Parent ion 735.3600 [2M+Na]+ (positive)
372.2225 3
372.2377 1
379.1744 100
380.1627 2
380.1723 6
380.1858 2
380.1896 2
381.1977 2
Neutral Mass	356.1848
Formula	C19H24N4O3
Precursor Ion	C38H48N8NaO6+
Fragments	379.1744 C19H24N4NaO3+
Instrument	Bruker timsTOF Pro 2
Collision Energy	40 eV
Ccs	285.9
